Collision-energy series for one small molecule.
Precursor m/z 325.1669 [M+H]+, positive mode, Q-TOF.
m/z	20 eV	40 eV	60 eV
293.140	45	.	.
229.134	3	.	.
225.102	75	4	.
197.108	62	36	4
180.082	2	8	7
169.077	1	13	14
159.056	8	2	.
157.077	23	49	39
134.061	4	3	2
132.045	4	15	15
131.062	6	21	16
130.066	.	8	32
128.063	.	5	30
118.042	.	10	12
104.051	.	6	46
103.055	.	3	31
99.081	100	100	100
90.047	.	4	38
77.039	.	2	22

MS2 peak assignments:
293.140 C17H17N4O+; 225.102 C14H13N2O+; 197.108 C13H13N2+; 169.077 C11H9N2+; 157.077 C10H9N2+; 131.062 C8H7N2+; 99.081 C6H11O+; 90.047 C7H6+
What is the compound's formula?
C18H20N4O2
Suggested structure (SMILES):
COC1(c2noc(C(c3ccccc3)n3cccn3)n2)CCCC1
